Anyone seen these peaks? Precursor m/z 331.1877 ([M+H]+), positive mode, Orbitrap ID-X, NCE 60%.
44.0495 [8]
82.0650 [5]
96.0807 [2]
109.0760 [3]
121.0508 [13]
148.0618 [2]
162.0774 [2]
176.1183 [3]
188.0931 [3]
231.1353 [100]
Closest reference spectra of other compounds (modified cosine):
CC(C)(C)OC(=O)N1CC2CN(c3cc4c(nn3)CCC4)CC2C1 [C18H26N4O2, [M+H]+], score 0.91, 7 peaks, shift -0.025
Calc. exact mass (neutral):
330.1804
Which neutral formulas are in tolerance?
C16H22N6O2 (0.0 ppm), C12H27FN2O7 (+0.6 ppm), C16H30N2OS2 (+1.4 ppm), C13H26ClF3N4 (+1.9 ppm), C11H23ClN10 (+2.6 ppm); 16 CHNOPSFCl formulas within 5 ppm
Top-ranked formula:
C16H22N6O2
For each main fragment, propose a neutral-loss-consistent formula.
231.1353 C11H15N6+, 121.0508 C5H5N4+, 109.0760 C6H9N2+, 82.0650 C5H8N+, 44.0495 C2H6N+
So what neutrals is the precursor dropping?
C5H8O2 (a Boc group, as isobutene + CO2) to 231.1353
Which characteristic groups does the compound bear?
carbamate, pyrrolidine
Structure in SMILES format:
CC(C)(C)OC(=O)N1CC2CN(c3ccc4nncn4n3)CC2C1
